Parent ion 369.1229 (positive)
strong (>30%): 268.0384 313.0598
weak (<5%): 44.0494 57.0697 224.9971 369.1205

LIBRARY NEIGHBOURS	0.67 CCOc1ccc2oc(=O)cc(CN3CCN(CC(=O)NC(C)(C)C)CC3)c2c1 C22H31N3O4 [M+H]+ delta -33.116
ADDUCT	[M+H]+
CANDIDATE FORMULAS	C15H20N4O5S (+0.5 ppm), C15H26ClFN2OS2 (-0.8 ppm), C18H17ClN6O (+1.1 ppm), C12H24ClF3N2O3S (+2.2 ppm); 60 CHNOPSFCl formulas within 5 ppm
FORMULA	C15H20N4O5S
GROUPS	amide; sulfonamide; benzene ring
SMILES	c12cc(S(=O)(=O)NC(C)C(=O)NC(C)(C)C)ccc1[nH]c(=O)c(=O)[nH]2
INSTRUMENT	Orbitrap ID-X
COLLISION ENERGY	NCE 15%
